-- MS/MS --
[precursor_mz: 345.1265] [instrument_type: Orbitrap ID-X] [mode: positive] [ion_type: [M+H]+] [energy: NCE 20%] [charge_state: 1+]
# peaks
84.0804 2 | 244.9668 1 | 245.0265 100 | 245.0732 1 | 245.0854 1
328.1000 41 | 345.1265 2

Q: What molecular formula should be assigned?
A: C18H20N2O3S
Q: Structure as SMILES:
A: C1COc2ccc(-c3ccc(C(=O)NCC(N)C4CC4)s3)cc2O1
